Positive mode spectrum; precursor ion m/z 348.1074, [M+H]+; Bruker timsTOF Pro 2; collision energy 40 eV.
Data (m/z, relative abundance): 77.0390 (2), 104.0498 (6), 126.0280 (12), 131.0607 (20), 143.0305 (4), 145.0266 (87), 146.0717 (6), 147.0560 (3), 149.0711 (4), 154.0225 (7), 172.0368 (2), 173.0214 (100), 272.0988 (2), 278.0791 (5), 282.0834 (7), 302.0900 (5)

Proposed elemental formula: C16H12F3N5O. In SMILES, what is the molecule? Cc1ccc(-n2cnnn2)cc1NC(=O)c1ccc(C(F)(F)F)cc1. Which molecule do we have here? N-[2-methyl-5-(1H-1,2,3,4-tetrazol-1-yl)phenyl]-4-(trifluoromethyl)benzamide.
